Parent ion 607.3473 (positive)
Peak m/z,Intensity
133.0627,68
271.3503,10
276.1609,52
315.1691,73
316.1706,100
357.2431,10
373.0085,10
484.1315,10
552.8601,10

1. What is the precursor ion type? [2M+Na]+
2. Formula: C16H24N2O3
3. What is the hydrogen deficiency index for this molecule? 6
4. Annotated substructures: amide, benzene ring
5. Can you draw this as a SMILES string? N(CC(C)(C)C(N)=O)C(=O)CCCOc1ccccc1C
6. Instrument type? Bruker timsTOF Pro 2
7. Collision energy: 60 eV
8. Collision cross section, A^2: 242.8
